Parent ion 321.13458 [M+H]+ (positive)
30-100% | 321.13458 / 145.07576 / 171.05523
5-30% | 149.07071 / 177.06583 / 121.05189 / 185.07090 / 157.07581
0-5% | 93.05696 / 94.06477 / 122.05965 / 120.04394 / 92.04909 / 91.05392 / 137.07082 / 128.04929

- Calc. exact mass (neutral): 320.1273
- Formula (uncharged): C18H16N4O2
- Assign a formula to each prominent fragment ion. 185.07090 C11H9N2O+; 177.06583 C9H9N2O2+; 171.05523 C10H7N2O+; 157.07581 C10H9N2+; 149.07071 C8H9N2O+; 145.07576 C9H9N2+
- Inferred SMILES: c1ccc2c(NC(=O)Cn3nc(C4CC4)ccc3=O)cccc2n1
- Instrument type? Orbitrap ID-X
- Which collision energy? merged NCE 20/30/45/60
